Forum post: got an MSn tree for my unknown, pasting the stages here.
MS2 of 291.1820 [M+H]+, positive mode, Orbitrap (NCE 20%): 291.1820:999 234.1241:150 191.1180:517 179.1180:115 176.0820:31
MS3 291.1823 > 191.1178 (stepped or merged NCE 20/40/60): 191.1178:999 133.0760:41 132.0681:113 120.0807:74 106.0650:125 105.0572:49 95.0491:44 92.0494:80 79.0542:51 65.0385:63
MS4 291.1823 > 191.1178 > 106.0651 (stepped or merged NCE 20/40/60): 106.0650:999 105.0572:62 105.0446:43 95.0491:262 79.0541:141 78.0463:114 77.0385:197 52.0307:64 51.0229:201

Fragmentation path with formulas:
C15H23N4O2+ -(C4H8N2O)-> C11H15N2O+
Formula:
C15H22N4O2
Translate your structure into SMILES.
CC1CN(c2ccc(CNC(=O)NC3CC3)cn2)CCO1
